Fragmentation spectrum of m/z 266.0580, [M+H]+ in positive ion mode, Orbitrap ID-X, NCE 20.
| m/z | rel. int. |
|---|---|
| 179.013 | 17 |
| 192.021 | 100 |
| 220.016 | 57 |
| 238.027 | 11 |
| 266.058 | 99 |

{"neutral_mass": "265.0506", "precursor_ion": "C13H13ClNO3+", "formula": "C13H12ClNO3", "rdbe": "8", "groups": "ester, benzene ring, pyridine, aryl chloride", "smiles": "CCOC(=O)COc1ccc(Cl)c2cccnc12"}
